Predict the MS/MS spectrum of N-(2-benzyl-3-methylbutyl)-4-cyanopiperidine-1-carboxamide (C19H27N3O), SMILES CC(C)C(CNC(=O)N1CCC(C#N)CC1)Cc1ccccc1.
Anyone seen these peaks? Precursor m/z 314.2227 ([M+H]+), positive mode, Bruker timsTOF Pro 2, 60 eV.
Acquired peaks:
65.0399 6 "C5H5+"
67.0553 14 "C5H7+"
68.0507 3 "C4H6N+"
77.0396 14 "C6H5+"
78.0351 3 "C5H4N+"
79.0546 4 "C6H7+"
82.0663 4 "C5H8N+"
84.0817 6 "C5H10N+"
91.0549 100 "C7H7+"
93.0581 10 "C6H7N+"
94.0659 47 "C6H8N+"
103.0551 3 "C8H7+"
105.0704 13 "C8H9+"
111.0924 14 "C6H11N2+"
137.0713 4 "C7H9N2O+"
Ion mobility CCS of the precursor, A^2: 177.4
